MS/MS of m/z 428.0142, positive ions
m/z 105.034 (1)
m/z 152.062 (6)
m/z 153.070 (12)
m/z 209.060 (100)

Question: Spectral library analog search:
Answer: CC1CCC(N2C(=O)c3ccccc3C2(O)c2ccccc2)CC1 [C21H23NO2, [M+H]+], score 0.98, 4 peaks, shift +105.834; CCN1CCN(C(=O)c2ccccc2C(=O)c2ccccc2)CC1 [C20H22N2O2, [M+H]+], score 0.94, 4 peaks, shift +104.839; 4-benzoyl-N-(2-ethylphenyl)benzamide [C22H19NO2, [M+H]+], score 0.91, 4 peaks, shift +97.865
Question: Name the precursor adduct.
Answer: [M+H]+
Question: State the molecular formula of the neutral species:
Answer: C20H14INO2
Question: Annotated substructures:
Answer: lactam; alcohol; benzene ring
Question: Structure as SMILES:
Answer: O=C1c2ccccc2C(O)(c2ccccc2)N1c1ccc(I)cc1
Question: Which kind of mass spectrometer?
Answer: Orbitrap ID-X
Question: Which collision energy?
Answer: stepped or merged NCE 15/20/60
